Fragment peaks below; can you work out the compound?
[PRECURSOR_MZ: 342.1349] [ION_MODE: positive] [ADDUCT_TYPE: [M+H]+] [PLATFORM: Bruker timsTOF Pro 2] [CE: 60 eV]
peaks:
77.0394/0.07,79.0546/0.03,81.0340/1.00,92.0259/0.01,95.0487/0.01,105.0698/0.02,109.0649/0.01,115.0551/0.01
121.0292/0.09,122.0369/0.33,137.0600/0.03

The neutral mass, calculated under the [M+H]+ assumption, is 342.1349 - 1.0073 = 341.1276 Da.
55 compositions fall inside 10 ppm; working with C19H19NO5 (+3.8 ppm; RDBE 11).
Reading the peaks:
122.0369 C7H6O2+, loss of C12H14NO3
121.0292 C7H5O2+, loss of C12H15NO3
81.0340 C5H5O+, loss of C14H15NO4
77.0394 C6H5+, loss of C13H15NO5; phenyl
Proposed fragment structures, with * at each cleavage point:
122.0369 *Oc1ccccc1OC
121.0292 *Oc1ccccc1OC
77.0394 *c1ccccc1*
Candidate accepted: COc1ccccc1OCC(=O)N(Cc1ccco1)Cc1ccco1, C19H19NO5.
